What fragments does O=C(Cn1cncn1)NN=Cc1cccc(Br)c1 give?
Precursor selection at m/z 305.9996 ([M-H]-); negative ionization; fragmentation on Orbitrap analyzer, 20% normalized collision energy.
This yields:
	305.999=100 "C11H9BrN5O-"
	277.992=5
	196.971=3 "C7H6BrN2-"
	168.965=5
	125.046=10 "C4H5N4O-"
	108.020=14 "C4H2N3O-"
	78.918=7 "Br-"
	68.025=30 "C2H2N3-"
	41.998=5 "CNO-"
